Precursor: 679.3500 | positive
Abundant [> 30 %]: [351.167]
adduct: [2M+Na]+
formula: C19H24N2O3
fragments: 351.167 C19H24N2NaO3+
instrument: Bruker timsTOF Pro 2
collision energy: 40 eV
ccs: 245.3
